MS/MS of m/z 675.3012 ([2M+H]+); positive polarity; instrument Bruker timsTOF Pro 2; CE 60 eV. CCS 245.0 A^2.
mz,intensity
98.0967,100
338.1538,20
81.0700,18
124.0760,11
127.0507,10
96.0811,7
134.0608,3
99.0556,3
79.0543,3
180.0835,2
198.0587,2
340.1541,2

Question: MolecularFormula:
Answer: C16H23N3O3S
Question: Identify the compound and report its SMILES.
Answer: N(Cc1cccc(S(=O)(=O)NCC)c1)C(=O)N1CC2CCC2C1
Question: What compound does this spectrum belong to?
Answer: (1R,5S)-N-{[3-(ethylsulfamoyl)phenyl]methyl}-3-azabicyclo[3.2.0]heptane-3-carboxamide
